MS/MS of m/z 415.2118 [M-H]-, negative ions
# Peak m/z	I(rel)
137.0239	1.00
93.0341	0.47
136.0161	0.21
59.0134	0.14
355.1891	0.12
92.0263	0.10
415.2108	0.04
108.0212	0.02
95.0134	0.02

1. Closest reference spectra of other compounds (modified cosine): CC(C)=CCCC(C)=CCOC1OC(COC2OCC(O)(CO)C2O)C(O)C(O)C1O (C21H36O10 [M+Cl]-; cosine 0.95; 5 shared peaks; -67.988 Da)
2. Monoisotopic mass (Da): 416.2199
3. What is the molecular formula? C24H32O6
4. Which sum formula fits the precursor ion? C24H31O6-
5. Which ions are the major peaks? 137.0239 C7H5O3-, 136.0161 C7H4O3-, 93.0341 C6H5O-
6. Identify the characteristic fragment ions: 59.0134 = acetate or sugar cross-ring ion
7. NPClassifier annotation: Terpenoids / Sesquiterpenoids / Daucane sesquiterpenoids
8. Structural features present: ester; phenol; alcohol; benzene ring
9. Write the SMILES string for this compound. CC(=O)OC1CC(O)(C(C)C)C2C(OC(=O)c3ccc(O)cc3)CC(C)=CCC12C
10. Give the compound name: 8-Daucene-2,4,6-triol, O-(4-Hydroxybenzoyl), 2-Ac
11. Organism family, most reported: Apiaceae
12. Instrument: Orbitrap ID-X
13. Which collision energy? NCE 45%
